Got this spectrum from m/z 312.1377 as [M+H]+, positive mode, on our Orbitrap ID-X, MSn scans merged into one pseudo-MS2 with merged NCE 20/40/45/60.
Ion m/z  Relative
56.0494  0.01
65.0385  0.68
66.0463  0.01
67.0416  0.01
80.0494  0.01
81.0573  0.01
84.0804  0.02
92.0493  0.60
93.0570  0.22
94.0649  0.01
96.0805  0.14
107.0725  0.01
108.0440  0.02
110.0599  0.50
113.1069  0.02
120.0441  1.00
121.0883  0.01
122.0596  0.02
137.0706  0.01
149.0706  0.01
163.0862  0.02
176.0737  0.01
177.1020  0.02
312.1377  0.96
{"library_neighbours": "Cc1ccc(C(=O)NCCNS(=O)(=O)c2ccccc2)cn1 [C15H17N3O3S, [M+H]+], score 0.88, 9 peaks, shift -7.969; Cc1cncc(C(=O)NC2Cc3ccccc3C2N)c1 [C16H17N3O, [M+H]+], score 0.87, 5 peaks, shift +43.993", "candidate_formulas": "C14H21N3O3S (+0.2 ppm), C13H23ClFNO4 (+1.5 ppm), C14H19ClFN5 (-2.8 ppm), C9H16F3N7O2 (-4.3 ppm); 15 CHNOPSFCl formulas within 5 ppm", "formula": "C14H21N3O3S", "fragments": "120.0441 C7H6NO+; 92.0493 C6H6N+; 65.0385 C5H5+", "rdbe": "6", "smiles": "N1(S(C)(=O)=O)CCC(CNC(=O)c2cccnc2C)CC1"}
